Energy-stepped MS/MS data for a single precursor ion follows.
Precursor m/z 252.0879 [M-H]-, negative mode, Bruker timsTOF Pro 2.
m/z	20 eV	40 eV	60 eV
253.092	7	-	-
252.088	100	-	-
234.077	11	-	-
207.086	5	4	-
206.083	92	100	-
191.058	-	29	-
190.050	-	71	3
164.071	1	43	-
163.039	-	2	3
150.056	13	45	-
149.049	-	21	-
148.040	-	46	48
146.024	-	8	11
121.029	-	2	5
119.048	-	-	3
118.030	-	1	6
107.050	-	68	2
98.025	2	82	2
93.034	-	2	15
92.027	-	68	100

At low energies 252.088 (C12H14NO5-) dominates the spectrum; 92.027 (C6H4O-) does so at high energies.
What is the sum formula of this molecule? C12H15NO5. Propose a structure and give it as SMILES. c1c(OC)cccc1C(=O)NCC(C)(O)C(=O)O.
